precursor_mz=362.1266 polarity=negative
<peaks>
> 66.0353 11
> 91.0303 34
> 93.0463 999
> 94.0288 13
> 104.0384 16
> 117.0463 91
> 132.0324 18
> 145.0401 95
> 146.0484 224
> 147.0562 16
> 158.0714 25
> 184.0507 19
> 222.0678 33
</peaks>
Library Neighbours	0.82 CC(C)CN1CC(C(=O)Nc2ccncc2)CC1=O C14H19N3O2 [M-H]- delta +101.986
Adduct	[M-H]-
Formula	C19H17N5O3
Rdbe	14
Smiles	COCc1nc2cc(NC(=O)c3cnn(-c4ccccn4)c3C)ccc2o1
Instrument	Bruker timsTOF Pro 2
Collision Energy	60 eV
Ccs	197.2
